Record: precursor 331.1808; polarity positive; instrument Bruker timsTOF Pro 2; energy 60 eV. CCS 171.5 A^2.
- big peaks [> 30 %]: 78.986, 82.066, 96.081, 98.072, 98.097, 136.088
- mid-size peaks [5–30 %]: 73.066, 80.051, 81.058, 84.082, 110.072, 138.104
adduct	[M+H]+
formula	C14H26N4O3S
smiles	COC(C)CS(=O)(=O)N1CCCC(Cn2nc(C)nc2C)C1
